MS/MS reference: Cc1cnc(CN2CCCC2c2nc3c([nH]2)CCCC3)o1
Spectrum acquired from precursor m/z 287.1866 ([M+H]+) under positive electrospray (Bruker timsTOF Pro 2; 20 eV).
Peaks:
70.065[2%];96.045[4%];123.092[32%];163.123[4%];165.103[100%];175.123[13%];204.150[7%];287.187[89%]
